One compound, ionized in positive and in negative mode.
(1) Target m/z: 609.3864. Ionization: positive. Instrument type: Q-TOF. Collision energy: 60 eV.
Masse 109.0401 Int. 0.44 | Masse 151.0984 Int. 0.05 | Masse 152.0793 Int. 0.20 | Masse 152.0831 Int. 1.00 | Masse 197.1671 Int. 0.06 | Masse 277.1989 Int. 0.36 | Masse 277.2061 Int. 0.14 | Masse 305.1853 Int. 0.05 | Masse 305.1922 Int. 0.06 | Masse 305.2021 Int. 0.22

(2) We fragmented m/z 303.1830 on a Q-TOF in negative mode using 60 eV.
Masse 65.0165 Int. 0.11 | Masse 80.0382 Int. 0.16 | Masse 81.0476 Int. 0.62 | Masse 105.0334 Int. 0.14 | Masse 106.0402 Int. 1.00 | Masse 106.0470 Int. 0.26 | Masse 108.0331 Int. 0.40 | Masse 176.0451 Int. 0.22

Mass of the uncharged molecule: 304.1896 from 609.3864 as [2M+H]+, 304.1903 from 303.1830 as [M-H]-.
Question: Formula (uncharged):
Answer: C16H24N4O2
Question: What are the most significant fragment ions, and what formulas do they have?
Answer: from the [2M+H]+ precursor, 152.0831 C7H10N3O+, 151.0984 C7H11N4+, 109.0401 C5H5N2O+
Question: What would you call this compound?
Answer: 3-(cyclohexylmethyl)-4-(2-methyl-1H-imidazole-4-carbonyl)piperazin-2-one
Question: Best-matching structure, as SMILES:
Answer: Cc1nc(C(=O)N2CCNC(=O)C2CC2CCCCC2)c[nH]1
